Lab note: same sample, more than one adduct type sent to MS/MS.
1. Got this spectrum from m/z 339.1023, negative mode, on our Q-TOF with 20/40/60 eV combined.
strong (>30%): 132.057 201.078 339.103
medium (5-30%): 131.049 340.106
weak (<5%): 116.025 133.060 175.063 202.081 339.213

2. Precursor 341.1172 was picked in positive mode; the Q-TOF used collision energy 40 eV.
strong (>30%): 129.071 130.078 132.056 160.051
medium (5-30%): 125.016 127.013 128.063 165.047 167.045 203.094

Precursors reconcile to 340.1096 from 339.1023 as [M-H]-, 340.1099 from 341.1172 as [M+H]+.
FORMULA: C18H17ClN4O
FRAGMENTS: from the [M-H]- precursor, 201.078 C10H9N4O-; 175.063 C8H7N4O-; 132.057 C7H6N3-
SMILES: Cc1nc2nccc(C(=O)NC3CC(c4ccc(Cl)cc4)C3)c2[nH]1
